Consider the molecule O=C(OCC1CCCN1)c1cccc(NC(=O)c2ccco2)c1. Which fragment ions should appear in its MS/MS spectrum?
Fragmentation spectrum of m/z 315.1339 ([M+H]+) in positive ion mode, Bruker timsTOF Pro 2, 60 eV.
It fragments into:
84.081(23) 95.014(100) 115.054(8) 130.065(26) 131.050(15) 144.054(7) 159.067(5) 186.055(16)
Collision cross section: 178.5
